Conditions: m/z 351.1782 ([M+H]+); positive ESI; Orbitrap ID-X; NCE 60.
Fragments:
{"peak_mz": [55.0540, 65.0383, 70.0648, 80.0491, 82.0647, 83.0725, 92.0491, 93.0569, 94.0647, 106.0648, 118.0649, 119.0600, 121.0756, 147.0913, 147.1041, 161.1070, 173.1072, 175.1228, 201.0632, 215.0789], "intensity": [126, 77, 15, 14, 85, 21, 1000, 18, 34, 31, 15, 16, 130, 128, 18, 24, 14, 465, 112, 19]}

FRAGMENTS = 175.1228 C11H15N2+, 121.0756 C7H9N2+, 92.0491 C6H6N+
FORMULA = C18H21F3N4
SMILES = CN(c1ncccc1C(F)(F)F)C1CCCN(Cc2ccncc2)C1
